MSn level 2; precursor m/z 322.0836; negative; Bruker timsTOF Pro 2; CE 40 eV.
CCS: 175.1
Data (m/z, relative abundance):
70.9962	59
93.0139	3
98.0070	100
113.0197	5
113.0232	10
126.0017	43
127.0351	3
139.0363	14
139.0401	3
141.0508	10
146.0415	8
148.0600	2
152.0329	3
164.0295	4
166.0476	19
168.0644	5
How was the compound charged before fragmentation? [M-H]-. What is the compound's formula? C15H15F2N3OS. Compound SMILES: s1cnc(C)c1CNC(=O)N1CCc2c(F)cc(F)cc2C1. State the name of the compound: 5,7-difluoro-N-[(4-methyl-1,3-thiazol-5-yl)methyl]-1,2,3,4-tetrahydroisoquinoline-2-carboxamide.
